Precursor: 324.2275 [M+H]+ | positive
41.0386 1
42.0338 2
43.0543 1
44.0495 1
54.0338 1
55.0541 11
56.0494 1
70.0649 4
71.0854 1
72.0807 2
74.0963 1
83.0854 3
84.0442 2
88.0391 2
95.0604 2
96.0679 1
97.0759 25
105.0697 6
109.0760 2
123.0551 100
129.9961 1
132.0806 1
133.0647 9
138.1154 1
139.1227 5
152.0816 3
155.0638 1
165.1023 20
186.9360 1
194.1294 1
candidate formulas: C12H30ClN7O (+0.6 ppm), C11H30N7O2P (+1.1 ppm), C17H29N3O3 (-2.1 ppm), C17H32ClF2N (+3.4 ppm), C10H29N9OS (-4.2 ppm); 7 CHNOPSFCl formulas within 5 ppm
formula: C17H29N3O3
fragments: 165.1023 C9H13N2O+; 123.0551 C6H7N2O+; 97.0759 C5H9N2+
instrument: Orbitrap ID-X
collision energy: 60% (normalized)
